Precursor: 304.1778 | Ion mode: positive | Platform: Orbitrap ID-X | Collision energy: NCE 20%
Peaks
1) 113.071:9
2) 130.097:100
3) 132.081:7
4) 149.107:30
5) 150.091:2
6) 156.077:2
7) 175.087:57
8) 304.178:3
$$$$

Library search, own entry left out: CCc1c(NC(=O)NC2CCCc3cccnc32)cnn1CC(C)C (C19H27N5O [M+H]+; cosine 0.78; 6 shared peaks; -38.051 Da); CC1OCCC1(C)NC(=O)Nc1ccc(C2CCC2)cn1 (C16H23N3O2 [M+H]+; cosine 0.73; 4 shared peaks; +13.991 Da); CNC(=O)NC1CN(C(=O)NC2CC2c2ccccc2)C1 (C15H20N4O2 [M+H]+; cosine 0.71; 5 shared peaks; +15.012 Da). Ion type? [M+H]+. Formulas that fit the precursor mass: C10H24F3N5S (+0.2 ppm), C13H26N3O3P (-2.2 ppm), C15H21N5O2 (+3.3 ppm); 8 CHNOPSFCl formulas within 5 ppm. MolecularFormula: C15H21N5O2. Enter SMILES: O=C(NCCN1CCNC1=O)NC1CCCc2cccnc21.
